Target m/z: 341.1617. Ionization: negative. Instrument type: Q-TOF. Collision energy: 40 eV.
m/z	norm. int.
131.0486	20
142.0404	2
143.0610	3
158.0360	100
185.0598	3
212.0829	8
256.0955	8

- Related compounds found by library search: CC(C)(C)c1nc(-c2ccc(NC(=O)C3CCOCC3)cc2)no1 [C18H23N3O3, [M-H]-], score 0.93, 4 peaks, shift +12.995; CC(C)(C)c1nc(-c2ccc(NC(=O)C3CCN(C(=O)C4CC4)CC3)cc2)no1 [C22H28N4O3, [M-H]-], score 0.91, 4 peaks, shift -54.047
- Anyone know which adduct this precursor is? [M-H]-
- Which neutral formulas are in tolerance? C18H22N4O3 (-0.6 ppm), C13H31ClN4S2 (+3.2 ppm), C18H25ClF2N2 (+4.5 ppm); 48 CHNOPSFCl formulas within 10 ppm
- Give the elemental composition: C18H22N4O3
- Product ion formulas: 212.0829 C12H10N3O-, 158.0360 C8H4N3O-, 131.0486 C9H7O-
- Unsaturation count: 10
- SMILES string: c1(-c2ccc(NC(=O)C3CCC(=O)NC3)cc2)noc(C(C)(C)C)n1
